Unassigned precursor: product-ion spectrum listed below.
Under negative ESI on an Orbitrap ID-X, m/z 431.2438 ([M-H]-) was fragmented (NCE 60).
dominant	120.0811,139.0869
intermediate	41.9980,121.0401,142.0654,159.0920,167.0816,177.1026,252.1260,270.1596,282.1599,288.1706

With [M-H]- as the ion type, we get M = 431.2438 + 1.0073 = 432.2511.
With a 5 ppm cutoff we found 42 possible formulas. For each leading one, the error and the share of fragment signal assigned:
C19H29FN10O +0.2 ppm, 89%
C16H30F2N10O2 -2.4 ppm, 94%
C26H32N4O2 -3.4 ppm, 100%
C17H34FN8O2P -3.6 ppm, 94%
C18H34ClFN8O -4.0 ppm, 92%
Note: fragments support C26H32N4O2 best. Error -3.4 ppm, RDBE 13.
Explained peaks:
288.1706 C16H22N3O2-, loss of C10H9N
282.1599 C17H20N3O-, loss of C9H11NO
270.1596 C16H20N3O-, loss of C10H11NO
167.0816 C8H11N2O2-, loss of C18H20N2
139.0869 C7H11N2O-, loss of C19H20N2O
120.0811 C8H10N-, loss of C18H21N3O2
41.9980 CNO-, loss of C25H31N3O; cyanate
Substructures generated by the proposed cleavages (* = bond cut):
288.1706 *NC(=O)C1CCN(CC(=O)Nc2cc(C)cc(C)c2)CC1
282.1599 *CN1CCC(C(=O)NCCc2c[nH]c3ccccc23)CC1
270.1596 *N1CCC(C(=O)NCCc2c[nH]c3ccccc23)CC1
120.0811 *Nc1cc(C)cc(C)c1
What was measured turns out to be Cc1cc(C)cc(NC(=O)CN2CCC(C(=O)NCCc3c[nH]c4ccccc34)CC2)c1, i.e. C26H32N4O2.
